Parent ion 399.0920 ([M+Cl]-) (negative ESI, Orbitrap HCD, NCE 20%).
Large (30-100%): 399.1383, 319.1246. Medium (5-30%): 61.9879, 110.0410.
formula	C21H17FN2O3
fragments	319.1246 C20H16FN2O-; 110.0410 C6H5FN-
